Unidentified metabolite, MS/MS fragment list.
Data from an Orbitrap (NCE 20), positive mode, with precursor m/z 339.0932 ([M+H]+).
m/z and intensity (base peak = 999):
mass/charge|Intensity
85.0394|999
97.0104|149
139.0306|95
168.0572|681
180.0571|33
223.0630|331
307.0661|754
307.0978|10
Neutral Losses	CH4O (methanol) to 307.0661
Formula	C16H19ClN2O2S
Smiles	COC(C)(CNC(=O)NCc1cccs1)c1cccc(Cl)c1
